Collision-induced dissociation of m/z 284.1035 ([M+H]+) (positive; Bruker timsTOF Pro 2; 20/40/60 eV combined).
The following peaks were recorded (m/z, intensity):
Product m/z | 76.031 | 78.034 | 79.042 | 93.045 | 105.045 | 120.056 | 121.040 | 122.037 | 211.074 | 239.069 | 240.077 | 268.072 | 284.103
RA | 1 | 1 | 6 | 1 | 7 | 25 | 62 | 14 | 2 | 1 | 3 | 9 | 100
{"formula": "C15H13N3O3", "smiles": "COc1ccc(-c2nc(-c3ccncc3)no2)cc1OC"}
